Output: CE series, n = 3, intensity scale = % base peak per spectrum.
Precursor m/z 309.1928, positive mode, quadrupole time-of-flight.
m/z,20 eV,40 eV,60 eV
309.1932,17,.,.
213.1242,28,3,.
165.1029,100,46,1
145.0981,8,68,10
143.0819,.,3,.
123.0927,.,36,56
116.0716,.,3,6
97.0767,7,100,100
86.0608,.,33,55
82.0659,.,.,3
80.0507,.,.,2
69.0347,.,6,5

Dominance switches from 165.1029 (C9H13N2O+) to 97.0767 (C5H9N2+) across the collision energy range.
In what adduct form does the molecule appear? [M+H]+
Assigned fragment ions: 213.1242 C10H17N2O3+, 165.1029 C9H13N2O+, 145.0981 C6H13N2O2+, 123.0927 C7H11N2+, 97.0767 C5H9N2+, 86.0608 C4H8NO+
Chemical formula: C15H24N4O3
Putative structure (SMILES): c1(C)cc(C)n(C(C)CC(=O)N2CCOC(C(=O)NC)C2)n1
